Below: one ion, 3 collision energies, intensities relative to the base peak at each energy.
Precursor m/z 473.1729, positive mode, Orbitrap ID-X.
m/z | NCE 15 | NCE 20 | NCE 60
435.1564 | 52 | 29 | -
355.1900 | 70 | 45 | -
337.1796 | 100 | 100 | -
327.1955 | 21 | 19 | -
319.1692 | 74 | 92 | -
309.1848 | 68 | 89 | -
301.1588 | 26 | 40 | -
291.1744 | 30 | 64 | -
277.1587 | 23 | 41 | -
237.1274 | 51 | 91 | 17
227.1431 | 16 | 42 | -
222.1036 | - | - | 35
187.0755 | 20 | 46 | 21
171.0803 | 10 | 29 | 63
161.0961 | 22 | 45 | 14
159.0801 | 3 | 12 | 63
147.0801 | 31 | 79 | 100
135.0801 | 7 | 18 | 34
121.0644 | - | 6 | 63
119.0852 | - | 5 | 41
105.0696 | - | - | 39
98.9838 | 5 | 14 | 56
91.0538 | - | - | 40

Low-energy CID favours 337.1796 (C22H25O3+), whereas high-energy CID favours 147.0801 (C10H11O+).
{"adduct": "[M+H]+", "formula": "C22H30FO8P", "class": "Steroids and steroid derivatives / Pregnane steroids", "smiles": "CC1CC2C3CCC4=CC(=O)C=CC4(C)C3(F)C(O)CC2(C)C1(O)C(=O)COP(=O)(O)O"}
